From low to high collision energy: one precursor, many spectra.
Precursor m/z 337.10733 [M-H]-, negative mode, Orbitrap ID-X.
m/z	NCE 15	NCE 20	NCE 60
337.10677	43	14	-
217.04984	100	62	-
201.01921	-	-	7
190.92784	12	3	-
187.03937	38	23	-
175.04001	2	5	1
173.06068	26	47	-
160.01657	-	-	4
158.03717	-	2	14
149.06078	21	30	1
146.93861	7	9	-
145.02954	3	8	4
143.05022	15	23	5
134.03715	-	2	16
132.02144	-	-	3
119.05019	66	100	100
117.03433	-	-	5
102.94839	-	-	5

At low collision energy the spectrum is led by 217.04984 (C12H9O4-); at high energy, 119.05019 (C8H7O-) takes over.
Assigned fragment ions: 217.04984 C12H9O4-, 187.03937 C11H7O3-, 173.06068 C11H9O2-, 158.03717 C10H6O2-, 149.06078 C9H9O2-, 143.05022 C10H7O-, 134.03715 C8H6O2-, 119.05019 C8H7O-
Molecular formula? C20H18O5
What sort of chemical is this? Diarylheptanoids / Linear diarylheptanoids
What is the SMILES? COc1cc(C=CC(=O)CC(=O)C=Cc2ccc(O)cc2)ccc1O
Known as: Demethoxycurcumin
